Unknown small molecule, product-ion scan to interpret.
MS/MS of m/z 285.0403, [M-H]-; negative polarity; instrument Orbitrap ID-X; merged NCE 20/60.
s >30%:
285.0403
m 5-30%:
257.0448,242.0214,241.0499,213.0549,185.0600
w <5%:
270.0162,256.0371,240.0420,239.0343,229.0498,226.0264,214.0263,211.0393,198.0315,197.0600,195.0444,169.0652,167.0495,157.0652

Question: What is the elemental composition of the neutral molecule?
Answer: C15H10O6
Question: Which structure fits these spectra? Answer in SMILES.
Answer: Cc1c(O)cc2c(c1O)C(=O)c1ccc(O)c(O)c1C2=O
Question: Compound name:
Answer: 3-hydroxymorindone
Question: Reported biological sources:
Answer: Pentas suswaensis, Morinda citrifolia
